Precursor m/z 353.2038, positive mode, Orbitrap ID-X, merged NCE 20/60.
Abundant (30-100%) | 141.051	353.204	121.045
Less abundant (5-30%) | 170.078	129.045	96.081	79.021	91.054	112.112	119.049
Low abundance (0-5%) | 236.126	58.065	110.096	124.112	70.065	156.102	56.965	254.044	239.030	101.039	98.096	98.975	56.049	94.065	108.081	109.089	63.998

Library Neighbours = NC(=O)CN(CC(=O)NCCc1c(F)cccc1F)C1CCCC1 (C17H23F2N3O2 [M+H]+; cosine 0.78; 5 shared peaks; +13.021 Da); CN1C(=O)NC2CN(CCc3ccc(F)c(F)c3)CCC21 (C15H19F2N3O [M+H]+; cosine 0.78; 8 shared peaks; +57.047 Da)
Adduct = [M+H]+
Formula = C19H26F2N2O2
Fragments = 236.126 C14H16F2N+, 170.078 C9H10F2N+, 141.051 C8H7F2+, 121.045 C8H6F+, 119.049 C8H7O+, 112.112 C7H14N+, 96.081 C6H10N+, 91.054 C7H7+
Groups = lactam, tertiary amine, benzene ring, piperidine, morpholine, aryl fluoride
Smiles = CCN1CC2(CCN(CCc3cc(F)ccc3F)CC2)OC(C)C1=O
